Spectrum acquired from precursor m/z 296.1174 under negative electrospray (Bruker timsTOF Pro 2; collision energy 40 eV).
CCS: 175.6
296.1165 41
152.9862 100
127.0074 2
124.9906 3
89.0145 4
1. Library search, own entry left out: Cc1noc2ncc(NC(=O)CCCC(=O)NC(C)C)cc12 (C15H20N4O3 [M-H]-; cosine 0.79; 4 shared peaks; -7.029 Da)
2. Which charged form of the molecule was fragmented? [M-H]-
3. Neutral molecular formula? C14H20ClN3O2
4. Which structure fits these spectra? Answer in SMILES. COCC1(C)CCN(C(=O)Nc2cncc(Cl)c2)CC1
